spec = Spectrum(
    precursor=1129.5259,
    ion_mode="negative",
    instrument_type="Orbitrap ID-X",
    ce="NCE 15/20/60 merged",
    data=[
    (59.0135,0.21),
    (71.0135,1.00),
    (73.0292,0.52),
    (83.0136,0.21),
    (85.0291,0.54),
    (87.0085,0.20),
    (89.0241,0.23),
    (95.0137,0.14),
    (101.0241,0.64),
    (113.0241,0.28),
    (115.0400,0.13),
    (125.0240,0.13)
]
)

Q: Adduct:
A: [M+HCOO]-
Q: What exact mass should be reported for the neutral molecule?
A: 1084.5302
Q: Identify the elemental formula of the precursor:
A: C51H85O27-
Q: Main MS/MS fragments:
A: 101.0241 C4H5O3-, 85.0291 C4H5O2-, 71.0135 C3H3O2-
Q: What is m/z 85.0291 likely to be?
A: C4H5O2-
Q: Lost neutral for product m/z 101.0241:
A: C47H80O24
Q: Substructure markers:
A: 113.0241 = hexuronic-acid or hexose ring fragment; 59.0135 = acetate or sugar cross-ring ion
Q: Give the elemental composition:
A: C50H84O25
Q: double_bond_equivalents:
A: 9
Q: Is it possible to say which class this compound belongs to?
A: Prenol lipids / Terpene glycosides
Q: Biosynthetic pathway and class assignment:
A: Terpenoids > Sesquiterpenoids > Farnesane sesquiterpenoids
Q: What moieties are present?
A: alcohol, glycoside
Q: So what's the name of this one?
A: Capsianoside ii
Q: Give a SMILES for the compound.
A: C=CC(C)(CCC=C(C)CCC=C(C)CCC=C(C)COC1OC(C)C(O)C(OC2OC(COC3OC(C)C(O)C(O)C3O)C(O)C(O)C2O)C1O)OC1OC(CO)C(O)C(O)C1OC1OC(CO)C(O)C(O)C1O
